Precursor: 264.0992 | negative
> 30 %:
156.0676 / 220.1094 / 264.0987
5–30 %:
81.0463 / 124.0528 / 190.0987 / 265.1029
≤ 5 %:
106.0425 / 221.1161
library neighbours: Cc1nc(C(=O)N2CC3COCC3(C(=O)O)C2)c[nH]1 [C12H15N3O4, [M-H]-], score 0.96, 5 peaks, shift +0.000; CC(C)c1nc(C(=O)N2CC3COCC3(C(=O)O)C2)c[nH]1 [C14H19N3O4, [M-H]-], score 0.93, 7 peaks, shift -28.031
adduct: [M-H]-
formula: C12H15N3O4
precursor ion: C12H14N3O4-
neutral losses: CO2 (carbon dioxide) to 220.1094
rdbe: 7
smiles: Cc1[nH]cnc1C(=O)N1CC2COCC2(C(=O)O)C1
instrument: Bruker timsTOF Pro 2
collision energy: stepped 20/40/60 eV
ccs: 157.9
